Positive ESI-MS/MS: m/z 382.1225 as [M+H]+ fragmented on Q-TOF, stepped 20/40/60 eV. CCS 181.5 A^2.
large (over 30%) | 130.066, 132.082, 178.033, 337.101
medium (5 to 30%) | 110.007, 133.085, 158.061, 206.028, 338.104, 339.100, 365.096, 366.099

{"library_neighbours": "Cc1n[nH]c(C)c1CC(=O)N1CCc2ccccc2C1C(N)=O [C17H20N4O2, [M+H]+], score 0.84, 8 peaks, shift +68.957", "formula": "C20H19N3O3S", "fragments": "365.096 C20H17N2O3S+; 337.101 C19H17N2O2S+; 178.033 C9H8NOS+; 132.082 C9H10N+; 130.066 C9H8N+", "rdbe": "13", "groups": "amide, benzene ring, thiophene", "smiles": "Cc1oc(-c2cccs2)nc1CC(=O)N1Cc2ccccc2CC1C(N)=O"}
